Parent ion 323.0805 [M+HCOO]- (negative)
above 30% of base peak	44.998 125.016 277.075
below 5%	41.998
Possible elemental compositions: C14H15ClN2O2 (+0.3 ppm), C11H19Cl2F3 (+2.5 ppm), C12H11FN4O3 (+2.8 ppm), C9H18ClF3N2S (-3.0 ppm); 17 CHNOPSFCl formulas within 5 ppm. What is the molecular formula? C14H15ClN2O2. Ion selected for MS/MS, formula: C15H16ClN2O4-. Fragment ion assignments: 277.075 C14H14ClN2O2-, 125.016 C7H6Cl-, 41.998 CNO-. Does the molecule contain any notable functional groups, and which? amide, benzene ring, aryl chloride. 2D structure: Cc1noc(C)c1CNC(=O)Cc1cccc(Cl)c1. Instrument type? Orbitrap ID-X. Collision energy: NCE 15/20/60 merged.
